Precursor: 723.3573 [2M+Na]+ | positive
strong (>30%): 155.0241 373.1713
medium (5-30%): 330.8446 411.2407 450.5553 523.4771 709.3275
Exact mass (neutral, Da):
350.1855
Predicted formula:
C19H22N6O
Contained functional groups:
amide, secondary amine, benzene ring, pyrazole
Molecular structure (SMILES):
Cc1nn(C)c(-n2cccn2)c1C(=O)NCC1NCCc2ccccc21
Instrument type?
Bruker timsTOF Pro 2
Which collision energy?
60 eV
CCS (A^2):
259.5
